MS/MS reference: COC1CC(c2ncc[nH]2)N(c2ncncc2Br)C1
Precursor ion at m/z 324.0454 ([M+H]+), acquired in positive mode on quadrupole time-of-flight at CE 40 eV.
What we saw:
big peaks:
119.061 [C7H7N2+]
mid-size peaks:
118.040, 197.966 [C6H5BrN3+], 223.982 [C8H7BrN3+], 229.993 [C7H9BrN3O+]
Collision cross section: 163.2
